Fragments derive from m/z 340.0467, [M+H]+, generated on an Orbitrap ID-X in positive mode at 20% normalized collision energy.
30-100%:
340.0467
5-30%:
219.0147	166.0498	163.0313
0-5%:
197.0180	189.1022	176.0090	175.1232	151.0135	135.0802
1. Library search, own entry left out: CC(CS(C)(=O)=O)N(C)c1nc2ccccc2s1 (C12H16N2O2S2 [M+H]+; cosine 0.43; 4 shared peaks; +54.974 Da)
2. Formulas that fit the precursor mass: C8H16Cl2FN3O6 (-1.8 ppm), C11H11ClN7O2P (-1.8 ppm), C13H8F3N5OS (-2.2 ppm), C13H14ClF3NO2P (-2.5 ppm), C9H11ClF5N3O3 (-4.4 ppm); 52 CHNOPSFCl formulas within 5 ppm
3. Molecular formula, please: C13H8F3N5OS
4. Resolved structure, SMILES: O=C(Nc1nc(-c2ccc(F)cc2)ns1)c1ccn(C(F)F)n1
